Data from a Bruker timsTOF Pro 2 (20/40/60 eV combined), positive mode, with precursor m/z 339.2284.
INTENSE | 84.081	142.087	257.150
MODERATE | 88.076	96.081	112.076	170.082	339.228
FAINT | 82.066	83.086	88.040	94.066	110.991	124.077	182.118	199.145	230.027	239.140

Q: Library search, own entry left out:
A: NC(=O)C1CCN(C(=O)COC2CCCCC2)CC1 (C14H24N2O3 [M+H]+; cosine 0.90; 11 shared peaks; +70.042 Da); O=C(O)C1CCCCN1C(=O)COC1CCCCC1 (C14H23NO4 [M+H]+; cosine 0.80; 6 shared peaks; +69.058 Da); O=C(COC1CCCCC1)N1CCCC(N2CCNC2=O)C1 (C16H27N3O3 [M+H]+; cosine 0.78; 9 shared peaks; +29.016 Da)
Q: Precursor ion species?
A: [M+H]+
Q: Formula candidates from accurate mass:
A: C11H30N8O2S (-0.4 ppm), C18H30N2O4 (+1.7 ppm), C16H32F2N2OS (+2.3 ppm), C12H31N6O3P (+4.7 ppm); 23 CHNOPSFCl formulas within 10 ppm
Q: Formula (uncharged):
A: C18H30N2O4
Q: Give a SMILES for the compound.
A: O=C(COC1CCCCC1)N1CCC(C(=O)N2CCOCC2)CC1
